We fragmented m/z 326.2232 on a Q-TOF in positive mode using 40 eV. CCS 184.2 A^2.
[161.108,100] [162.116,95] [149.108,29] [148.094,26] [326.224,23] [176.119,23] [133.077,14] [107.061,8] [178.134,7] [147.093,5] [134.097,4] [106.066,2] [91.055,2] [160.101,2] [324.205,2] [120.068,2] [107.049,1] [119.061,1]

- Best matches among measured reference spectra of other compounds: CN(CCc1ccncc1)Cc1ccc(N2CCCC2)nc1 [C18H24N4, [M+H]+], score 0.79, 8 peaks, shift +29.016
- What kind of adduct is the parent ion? [M+H]+
- What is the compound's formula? C20H27N3O
- Assign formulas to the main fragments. 176.119 C10H14N3+, 162.116 C10H14N2+, 161.108 C10H13N2+, 149.108 C9H13N2+, 133.077 C8H9N2+
- Functional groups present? alcohol, secondary amine, benzene ring, pyridine, pyrrolidine
- 2D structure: CCC(CO)(NCc1ccc(N2CCCC2)nc1)c1ccccc1
